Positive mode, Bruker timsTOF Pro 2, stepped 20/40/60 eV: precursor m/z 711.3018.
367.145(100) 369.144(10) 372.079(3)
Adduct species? [2M+Na]+
Calc. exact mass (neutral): 344.1558
Neutral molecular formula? C19H24N2O2S
What's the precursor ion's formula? C38H48N4NaO4S2+
